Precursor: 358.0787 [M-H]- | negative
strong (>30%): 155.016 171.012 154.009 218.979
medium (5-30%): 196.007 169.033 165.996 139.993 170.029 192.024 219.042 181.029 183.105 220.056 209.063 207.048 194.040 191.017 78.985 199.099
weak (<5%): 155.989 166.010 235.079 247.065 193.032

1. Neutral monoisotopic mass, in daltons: 359.0861
2. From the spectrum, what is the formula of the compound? C15H21NO5S2
3. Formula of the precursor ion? C15H20NO5S2-
4. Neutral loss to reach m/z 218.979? C8H13NO
5. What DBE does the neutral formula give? 6
6. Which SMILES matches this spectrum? COC1CC(NS(=O)(=O)c2ccc(S(C)(=O)=O)cc2)C12CCC2
7. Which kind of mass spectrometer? Bruker timsTOF Pro 2
8. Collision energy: 40 eV
9. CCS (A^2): 196.8
